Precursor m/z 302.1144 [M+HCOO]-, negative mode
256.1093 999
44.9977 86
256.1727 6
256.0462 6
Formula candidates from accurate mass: C14H15N3O2 (-0.9 ppm), C6H17ClFN7O (-2.0 ppm), C9H16ClN7 (+2.4 ppm), C9H15F4N3O (+4.2 ppm), C8H21Cl2N5 (-4.7 ppm); 8 CHNOPSFCl formulas within 5 ppm. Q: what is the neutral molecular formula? C14H15N3O2. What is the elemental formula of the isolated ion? C15H16N3O4-. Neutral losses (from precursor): CH2O2 (formic acid from the adduct) to 256.1093. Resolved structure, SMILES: O=C1CN(C(=O)c2ccc3cc[nH]c3c2)CCCN1. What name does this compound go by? 4-(1H-indole-6-carbonyl)-1,4-diazepan-2-one. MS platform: Orbitrap ID-X. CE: 15% (normalized).
